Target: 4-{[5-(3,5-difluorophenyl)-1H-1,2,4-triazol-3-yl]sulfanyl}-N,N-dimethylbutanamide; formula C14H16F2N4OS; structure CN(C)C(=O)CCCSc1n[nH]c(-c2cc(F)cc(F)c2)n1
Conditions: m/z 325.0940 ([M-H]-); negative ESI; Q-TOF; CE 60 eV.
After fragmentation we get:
# S, > 30 %
180.0374 [C8H4F2N3-] 212.0092 [C8H4F2N3S-]
# M, 5–30 %
118.0097 138.0161 152.0322 162.9894 182.9963
# W, ≤ 5 %
72.9868 143.0068
